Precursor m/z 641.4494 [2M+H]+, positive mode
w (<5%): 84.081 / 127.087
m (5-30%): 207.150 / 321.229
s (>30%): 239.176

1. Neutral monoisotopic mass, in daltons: 320.2212
2. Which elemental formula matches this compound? C17H28N4O2
3. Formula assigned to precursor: C34H57N8O4+
4. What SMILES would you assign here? COC1CCCCC1NC(=O)N1CCCC1Cn1ccnc1C
5. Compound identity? N-[(1S,2S)-2-methoxycyclohexyl]-2-[(2-methyl-1H-imidazol-1-yl)methyl]pyrrolidine-1-carboxamide
6. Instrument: Bruker timsTOF Pro 2
7. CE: 60 eV
8. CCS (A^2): 255.4
